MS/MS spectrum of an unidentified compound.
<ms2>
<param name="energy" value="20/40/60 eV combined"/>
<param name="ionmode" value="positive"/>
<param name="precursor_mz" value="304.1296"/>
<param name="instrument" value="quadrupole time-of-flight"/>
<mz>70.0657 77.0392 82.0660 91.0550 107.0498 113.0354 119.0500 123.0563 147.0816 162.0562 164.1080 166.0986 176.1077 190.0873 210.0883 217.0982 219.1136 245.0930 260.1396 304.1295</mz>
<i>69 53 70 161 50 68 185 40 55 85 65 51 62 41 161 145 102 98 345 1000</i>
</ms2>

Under [M+H]+, neutral M equals 304.1296 - 1.0073 = 303.1223 Da.
There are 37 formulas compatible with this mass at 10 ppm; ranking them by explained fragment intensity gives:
C15H17N3O4 +1.4 ppm, 100%
C9H18N7O3P +4.8 ppm, 100%
C10H18ClN7O2 +4.2 ppm, 96%
C14H20F2NO2P +7.8 ppm, 94%
C13H16F3N3O2 +9.4 ppm, 92%
Tied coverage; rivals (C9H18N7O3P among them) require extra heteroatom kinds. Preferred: C15H17N3O4, +1.4 ppm, RDBE 9.
Explained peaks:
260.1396 C14H18N3O2+, loss of CO2
210.0883 C9H12N3O3+, loss of C6H6O
162.0562 C9H8NO2+, loss of C6H10N2O2
119.0500 C8H7O+, loss of C7H11N3O3
91.0550 C7H7+, loss of C8H11N3O4
82.0660 C5H8N+, loss of C10H10N2O4
70.0657 C4H8N+, loss of C11H10N2O4; pyrrolinium (proline/pyrrolidine immonium)
Putative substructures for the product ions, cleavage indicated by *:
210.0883 *C1CCN(C(=O)Cn2nc(C)oc2=O)C1
70.0657 *C1CCN(*)C1
Spectrum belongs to 5-methyl-3-{2-oxo-2-[(3R)-3-phenoxypyrrolidin-1-yl]ethyl}-2,3-dihydro-1,3,4-oxadiazol-2-one (C15H17N3O4); structure given as Cc1nn(CC(=O)N2CCC(Oc3ccccc3)C2)c(=O)o1.
